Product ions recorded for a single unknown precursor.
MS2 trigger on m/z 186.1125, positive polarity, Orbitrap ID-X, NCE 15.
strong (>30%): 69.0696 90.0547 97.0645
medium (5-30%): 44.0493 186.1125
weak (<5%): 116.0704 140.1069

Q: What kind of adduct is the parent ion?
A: [M+H]+
Q: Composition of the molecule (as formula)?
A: C9H15NO3
Q: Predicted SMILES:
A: CC(NC(=O)C1CCCC1)C(=O)O
